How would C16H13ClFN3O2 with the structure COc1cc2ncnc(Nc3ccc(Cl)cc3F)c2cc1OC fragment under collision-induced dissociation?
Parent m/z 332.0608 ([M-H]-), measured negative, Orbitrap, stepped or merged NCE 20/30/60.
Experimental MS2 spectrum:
strong (>30%): 226.0171 254.0117 268.0273 [C14H7ClN3O-] 282.0065 [C14H5ClN3O2-] 297.0298 [C15H8ClN3O2-] 312.0533 [C16H11ClN3O2-]
medium (5-30%): 227.0010 296.0221 [C15H7ClN3O2-] 332.0592 [C16H12ClFN3O2-]
weak (<5%): 239.0247 240.0324 261.0534 [C15H7N3O2-]
